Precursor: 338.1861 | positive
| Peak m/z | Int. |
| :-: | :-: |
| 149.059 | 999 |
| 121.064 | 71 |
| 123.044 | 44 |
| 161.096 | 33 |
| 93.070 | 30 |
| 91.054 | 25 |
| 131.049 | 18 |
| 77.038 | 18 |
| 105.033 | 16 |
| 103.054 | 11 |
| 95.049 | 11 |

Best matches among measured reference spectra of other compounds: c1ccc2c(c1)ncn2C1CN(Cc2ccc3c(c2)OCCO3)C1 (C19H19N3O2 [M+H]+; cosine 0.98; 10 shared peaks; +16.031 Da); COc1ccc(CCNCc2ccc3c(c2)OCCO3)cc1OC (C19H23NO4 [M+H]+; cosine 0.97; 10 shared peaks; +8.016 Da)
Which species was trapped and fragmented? [M+H]+
Formulas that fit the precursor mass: C20H23N3O2 (-0.6 ppm), C15H24ClN7 (+1.9 ppm), C14H29Cl2N5 (-3.5 ppm), C17H24FN3O3 (-4.0 ppm); 14 CHNOPSFCl formulas within 5 ppm
Formula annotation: C20H23N3O2
Peak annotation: 149.059 C9H9O2+, 123.044 C7H7O2+, 121.064 C8H9O+
Any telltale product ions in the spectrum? 91.054 = benzyl/tropylium
Structure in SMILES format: c1ccc(N2CC3CCN(Cc4ccc5c(c4)OCCO5)C3C2)nc1
Which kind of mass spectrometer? Orbitrap ID-X
Which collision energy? NCE 60
